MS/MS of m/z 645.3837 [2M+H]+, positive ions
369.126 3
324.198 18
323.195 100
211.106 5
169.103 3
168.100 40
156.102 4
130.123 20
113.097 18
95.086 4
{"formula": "C15H25F3N2O2", "groups": "urea; trifluoromethyl", "smiles": "CC(NC(=O)NC1CCCC(C(F)(F)F)C1)C1CCOCC1", "instrument": "Bruker timsTOF Pro 2", "collision_energy": "stepped 20/40/60 eV", "ccs": "251.4"}
